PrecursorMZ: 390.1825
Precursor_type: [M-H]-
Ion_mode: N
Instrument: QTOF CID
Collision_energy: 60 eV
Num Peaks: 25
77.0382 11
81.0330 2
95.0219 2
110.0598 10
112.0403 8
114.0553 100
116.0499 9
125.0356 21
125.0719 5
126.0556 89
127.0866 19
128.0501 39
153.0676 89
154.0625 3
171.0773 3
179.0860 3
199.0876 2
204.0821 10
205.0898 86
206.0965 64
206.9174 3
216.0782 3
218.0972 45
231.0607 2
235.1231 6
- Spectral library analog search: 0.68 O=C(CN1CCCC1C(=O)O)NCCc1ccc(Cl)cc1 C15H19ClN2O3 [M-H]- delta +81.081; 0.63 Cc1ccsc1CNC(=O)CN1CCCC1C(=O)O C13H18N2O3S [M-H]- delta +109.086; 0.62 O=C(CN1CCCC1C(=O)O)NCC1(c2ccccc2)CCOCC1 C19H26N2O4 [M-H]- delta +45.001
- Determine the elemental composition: C23H25N3O3
- Assigned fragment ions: 153.0676 C7H9N2O2-, 126.0556 C6H8NO2-, 114.0553 C5H8NO2-
- Can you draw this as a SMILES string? c12ccccc1[nH]cc2C(CNC(=O)CN1CCCC1C(=O)O)c1ccccc1
